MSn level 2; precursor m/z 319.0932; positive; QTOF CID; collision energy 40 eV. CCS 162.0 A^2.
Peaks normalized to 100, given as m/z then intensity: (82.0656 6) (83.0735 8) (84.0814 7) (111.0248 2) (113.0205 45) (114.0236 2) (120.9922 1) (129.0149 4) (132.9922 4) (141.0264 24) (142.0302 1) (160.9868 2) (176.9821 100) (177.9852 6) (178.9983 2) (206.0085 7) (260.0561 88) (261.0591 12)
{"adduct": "[M+H]+", "fragments": "260.0561 C11H12F2NO2S+; 206.0085 C7H6F2NO2S+; 176.9821 C6H3F2O2S+; 113.0205 C6H3F2+; 84.0814 C5H10N+; 83.0735 C5H9N+; 82.0656 C5H8N+", "formula": "C13H16F2N2O3S", "smiles": "CNC(=O)C1CCCCN1S(=O)(=O)c1cccc(F)c1F"}
